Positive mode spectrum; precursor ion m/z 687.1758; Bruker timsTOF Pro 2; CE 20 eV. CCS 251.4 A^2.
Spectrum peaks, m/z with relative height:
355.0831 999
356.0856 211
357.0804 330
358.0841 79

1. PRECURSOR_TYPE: [2M+Na]+
2. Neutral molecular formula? C17H17ClN2O3
3. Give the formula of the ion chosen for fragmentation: C34H34Cl2N4NaO6+
